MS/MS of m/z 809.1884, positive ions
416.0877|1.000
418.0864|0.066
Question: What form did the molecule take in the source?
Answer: [2M+Na]+
Question: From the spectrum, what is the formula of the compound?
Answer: C20H16ClN5O2
Question: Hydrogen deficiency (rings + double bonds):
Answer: 15
Question: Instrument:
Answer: Bruker timsTOF Pro 2
Question: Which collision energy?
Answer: 20 eV
Question: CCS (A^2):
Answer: 273.5
